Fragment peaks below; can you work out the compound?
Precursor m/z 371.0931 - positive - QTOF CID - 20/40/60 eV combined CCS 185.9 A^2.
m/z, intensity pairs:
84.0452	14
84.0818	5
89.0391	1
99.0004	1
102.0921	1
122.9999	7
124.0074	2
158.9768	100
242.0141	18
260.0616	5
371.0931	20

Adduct [M+H]+ -> M = 371.0931 - 1.0073 = 370.0858 Da
With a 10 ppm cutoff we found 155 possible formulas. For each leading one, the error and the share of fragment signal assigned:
C12H17ClF2N4O5 +0.7 ppm, 100%
C11H17F2N4O6P +1.2 ppm, 100%
C13H21ClF2N4S2 -1.6 ppm, 100%
C14H19N4O4PS -1.7 ppm, 100%
C17H20Cl2N2O3 +2.0 ppm, 100%
Parsimony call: C17H20Cl2N2O3 (+2.0 ppm, RDBE 8) beats C12H17ClF2N4O5, which covers the fragments equally but needs more heteroatom kinds.
Taking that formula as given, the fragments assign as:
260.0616 C12H16Cl2NO+, loss of C5H5NO2
242.0141 C11H10Cl2NO+, loss of C6H11NO2
158.9768 C7H5Cl2+, loss of C10H16N2O3
122.9999 C7H4Cl+, loss of C10H17ClN2O3
84.0818 C5H10N+, loss of C12H11Cl2NO3; tetrahydropyridinium (piperidine type)
84.0452 C4H6NO+, loss of C13H15Cl2NO2
Rough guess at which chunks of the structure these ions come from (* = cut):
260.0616 *N1CCC(OCc2ccc(Cl)c(Cl)c2)CC1
158.9768 *Cc1ccc(Cl)c(Cl)c1
84.0818 *C1CCN(*)CC1
84.0452 *C1CCC(=O)N1
We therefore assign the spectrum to O=C1CCC(C(=O)N2CCC(OCc3ccc(Cl)c(Cl)c3)CC2)N1, a compound of formula C17H20Cl2N2O3.
Chiral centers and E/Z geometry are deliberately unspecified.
